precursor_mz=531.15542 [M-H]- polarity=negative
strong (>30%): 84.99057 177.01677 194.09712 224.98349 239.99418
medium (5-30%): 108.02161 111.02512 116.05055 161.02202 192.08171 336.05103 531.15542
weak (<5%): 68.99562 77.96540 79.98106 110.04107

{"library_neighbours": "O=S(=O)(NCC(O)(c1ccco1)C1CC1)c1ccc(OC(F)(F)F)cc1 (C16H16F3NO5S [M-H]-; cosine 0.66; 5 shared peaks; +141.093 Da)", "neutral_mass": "532.1644", "formula": "C27H27F3N2O4S", "fragments": "224.98349 C7H4F3O3S-, 194.09712 C14H12N-, 192.08171 C14H10N-, 116.05055 C8H6N-, 84.99057 CF3O-", "name": "SMAP-2", "smiles": "O=S(=O)(NC1CCCC(N2c3ccccc3CCc3ccccc32)C1O)c1ccc(OC(F)(F)F)cc1", "instrument": "Orbitrap ID-X, MSn scans merged into one pseudo-MS2", "collision_energy": "merged NCE 20/40/45/60"}
